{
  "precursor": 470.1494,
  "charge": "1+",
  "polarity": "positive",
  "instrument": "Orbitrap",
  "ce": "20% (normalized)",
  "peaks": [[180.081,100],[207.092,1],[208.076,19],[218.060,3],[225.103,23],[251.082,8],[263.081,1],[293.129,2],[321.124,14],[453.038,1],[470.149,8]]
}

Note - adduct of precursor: [M+H]+
Q: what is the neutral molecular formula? C22H20F5N3O3
What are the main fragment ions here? 321.124 C19H17N2O3+, 251.082 C15H11N2O2+, 225.103 C14H13N2O+, 208.076 C14H10NO+, 180.081 C13H10N+
Single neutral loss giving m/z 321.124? C3H4F5N
Top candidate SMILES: CC(C)(C(=O)NCC(F)(F)C(F)(F)F)C(=O)NC1C(=O)Nc2ccccc2-c2ccccc21
